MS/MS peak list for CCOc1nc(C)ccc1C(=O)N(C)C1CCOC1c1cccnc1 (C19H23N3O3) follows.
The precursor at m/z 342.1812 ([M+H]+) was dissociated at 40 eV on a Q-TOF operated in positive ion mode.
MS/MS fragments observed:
strong (>30%): 136.040 148.077
medium (5-30%): 108.045 131.050 164.071 176.108 179.118 207.151
